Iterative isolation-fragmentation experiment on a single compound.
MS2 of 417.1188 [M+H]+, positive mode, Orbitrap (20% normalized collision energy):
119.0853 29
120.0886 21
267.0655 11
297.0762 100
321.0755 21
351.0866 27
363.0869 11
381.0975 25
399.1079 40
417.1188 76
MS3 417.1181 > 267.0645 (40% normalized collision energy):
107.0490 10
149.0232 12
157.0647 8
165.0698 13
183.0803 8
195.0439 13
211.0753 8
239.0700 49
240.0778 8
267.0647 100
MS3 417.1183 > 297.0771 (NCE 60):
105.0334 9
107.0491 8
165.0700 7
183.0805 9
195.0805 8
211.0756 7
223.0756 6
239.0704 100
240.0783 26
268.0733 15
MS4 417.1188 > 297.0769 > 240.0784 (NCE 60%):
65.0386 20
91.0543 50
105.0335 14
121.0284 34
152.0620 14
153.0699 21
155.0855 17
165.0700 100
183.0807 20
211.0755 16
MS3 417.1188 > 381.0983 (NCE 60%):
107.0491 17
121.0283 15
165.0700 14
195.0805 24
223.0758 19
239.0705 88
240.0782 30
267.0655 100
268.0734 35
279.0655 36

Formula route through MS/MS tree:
C21H21O9+ -(C5H10O5)-> C16H11O4+
C21H21O9+ -(C4H8O4)-> C17H13O5+ -(C2HO2)-> C15H12O3+
C21H21O9+ -(H4O2)-> C21H17O7+
Molecular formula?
C21H20O9
Class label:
Isoflavonoid C-glycosides
Biosynthetic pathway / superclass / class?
Shikimates and Phenylpropanoids / Isoflavonoids
Any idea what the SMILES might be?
O=c1c(-c2ccc(O)cc2)coc2c(C3OC(CO)C(O)C(O)C3O)c(O)ccc12
Any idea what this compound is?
Puerarin
